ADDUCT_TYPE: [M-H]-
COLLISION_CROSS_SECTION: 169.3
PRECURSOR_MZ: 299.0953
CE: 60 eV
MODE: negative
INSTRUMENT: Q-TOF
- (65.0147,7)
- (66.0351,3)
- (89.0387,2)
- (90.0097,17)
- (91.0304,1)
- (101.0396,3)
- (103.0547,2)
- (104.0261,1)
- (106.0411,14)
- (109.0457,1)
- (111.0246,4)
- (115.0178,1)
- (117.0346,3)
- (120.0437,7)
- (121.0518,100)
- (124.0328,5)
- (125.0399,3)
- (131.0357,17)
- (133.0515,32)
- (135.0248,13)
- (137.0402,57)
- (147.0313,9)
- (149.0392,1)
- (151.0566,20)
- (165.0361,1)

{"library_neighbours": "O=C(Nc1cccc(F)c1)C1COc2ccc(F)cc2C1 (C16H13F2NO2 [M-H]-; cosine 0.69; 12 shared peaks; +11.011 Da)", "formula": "C15H13FN4O2", "fragments": "151.0566 C9H8FO-; 133.0515 C6H5N4-; 131.0357 C6H3N4-; 121.0518 C5H5N4-; 90.0097 C4N3-", "smiles": "Cc1n[nH]c(NC(=O)C2COc3ccc(F)cc3C2)c1C#N"}
